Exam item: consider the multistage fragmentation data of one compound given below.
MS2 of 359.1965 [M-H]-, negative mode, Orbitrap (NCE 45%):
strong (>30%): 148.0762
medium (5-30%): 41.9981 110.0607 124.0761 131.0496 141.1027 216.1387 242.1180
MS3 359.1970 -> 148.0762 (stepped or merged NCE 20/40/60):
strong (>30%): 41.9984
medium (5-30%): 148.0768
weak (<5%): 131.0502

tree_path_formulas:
C20H27N2O4- -(C11H17NO3)-> C9H10NO-
Q: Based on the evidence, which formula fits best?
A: C20H28N2O4
Q: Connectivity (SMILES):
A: CC(C)N(C)C(=O)C1CCN(C(=O)CCc2ccc(C(=O)O)cc2)CC1
